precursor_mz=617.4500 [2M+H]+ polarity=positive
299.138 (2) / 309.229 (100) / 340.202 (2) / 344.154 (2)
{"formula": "C16H28N4O2", "fragments": "309.229 C16H29N4O2+", "instrument": "Bruker timsTOF Pro 2", "collision_energy": "20 eV", "ccs": "246.9"}
